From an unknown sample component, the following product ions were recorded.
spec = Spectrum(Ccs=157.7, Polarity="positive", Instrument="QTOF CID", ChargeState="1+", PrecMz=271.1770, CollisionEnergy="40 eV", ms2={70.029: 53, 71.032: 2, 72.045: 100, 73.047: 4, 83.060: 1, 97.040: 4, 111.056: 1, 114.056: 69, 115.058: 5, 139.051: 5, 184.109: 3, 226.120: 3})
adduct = [M+H]+
fragments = 226.120 C10H16N3O3+; 184.109 C8H14N3O2+; 139.051 C6H7N2O2+; 114.056 C5H8NO2+; 97.040 C4H5N2O+; 72.045 C3H6NO+; 70.029 C3H4NO+
neutral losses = C2H7N (dimethylamine or ethylamine) to 226.120, C4H9NO (morpholine) to 184.109
formula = C12H22N4O3
rdbe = 4
name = N,N-dimethyl-4-(morpholine-4-carbonyl)piperazine-1-carboxamide
smiles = CN(C)C(=O)N1CCN(C(=O)N2CCOCC2)CC1
